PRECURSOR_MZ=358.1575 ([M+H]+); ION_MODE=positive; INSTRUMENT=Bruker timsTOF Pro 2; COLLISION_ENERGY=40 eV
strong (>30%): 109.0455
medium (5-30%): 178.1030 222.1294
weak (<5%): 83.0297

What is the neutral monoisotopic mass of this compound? 357.1489
Candidate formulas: C19H20FN3O3 (+3.8 ppm), C13H21FN7O2P (+6.7 ppm), C14H20F5N3O2 (+7.4 ppm), C13H25F2N3O4S (-8.8 ppm), C13H25ClFN3O5 (+9.9 ppm); 68 CHNOPSFCl formulas within 10 ppm
What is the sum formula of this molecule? C19H20FN3O3
Any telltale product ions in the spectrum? 109.0455 = fluorobenzyl
SMILES: o1ccc(-c2noc(CN(Cc3ccc(F)cc3)C3CCOCC3)n2)c1
